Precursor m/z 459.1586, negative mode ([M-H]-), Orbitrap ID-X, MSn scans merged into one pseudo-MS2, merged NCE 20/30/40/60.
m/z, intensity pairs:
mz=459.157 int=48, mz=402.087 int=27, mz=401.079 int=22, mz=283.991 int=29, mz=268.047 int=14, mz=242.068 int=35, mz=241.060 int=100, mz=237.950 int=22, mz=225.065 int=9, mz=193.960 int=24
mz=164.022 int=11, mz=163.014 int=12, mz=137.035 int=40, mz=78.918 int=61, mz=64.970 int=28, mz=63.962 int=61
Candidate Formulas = C23H31ClF2O3S (+1.8 ppm), C23H28N2O6S (-2.0 ppm), C17H26F2N8OS2 (+4.3 ppm); 133 CHNOPSFCl formulas within 5 ppm
Formula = C23H28N2O6S
Precursor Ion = C23H27N2O6S-
Smiles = CCOc1cc(NC(=O)c2ccccc2)c(OCC)cc1NC(=O)CC1CCS(=O)(=O)C1
